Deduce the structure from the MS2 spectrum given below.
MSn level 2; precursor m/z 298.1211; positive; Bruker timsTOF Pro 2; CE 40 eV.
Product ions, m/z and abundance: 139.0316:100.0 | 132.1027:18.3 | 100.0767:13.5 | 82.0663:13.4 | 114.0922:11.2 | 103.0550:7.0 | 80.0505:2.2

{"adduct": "[M+H]+", "formula": "C15H20ClNO3", "groups": "amide, alcohol, methoxy, benzene ring, pyrrolidine, aryl chloride", "smiles": "C(=O)(Cc1cccc(C)c1Cl)N1CC(OC)CC1CO"}
